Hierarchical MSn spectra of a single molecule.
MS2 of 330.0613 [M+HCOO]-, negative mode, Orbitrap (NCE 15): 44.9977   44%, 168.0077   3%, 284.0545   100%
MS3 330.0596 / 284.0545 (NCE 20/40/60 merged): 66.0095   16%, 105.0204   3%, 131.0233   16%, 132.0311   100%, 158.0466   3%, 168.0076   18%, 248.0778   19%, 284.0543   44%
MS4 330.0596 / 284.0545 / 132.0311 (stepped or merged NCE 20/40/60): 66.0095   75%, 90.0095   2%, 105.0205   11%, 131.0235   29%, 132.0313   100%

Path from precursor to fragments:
C11H13ClN5O5-, minus CH2O2 gives C10H11ClN5O3-, minus C5H9ClO3 gives C5H2N5-
1. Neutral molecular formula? C10H12ClN5O3
2. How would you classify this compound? Nucleosides, nucleotides, and analogues > Purine nucleosides > Purine 2-deoxyribonucleosides
3. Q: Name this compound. Cladribine
4. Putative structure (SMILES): Nc1nc(Cl)nc2c1ncn2C1CC(O)C(CO)O1
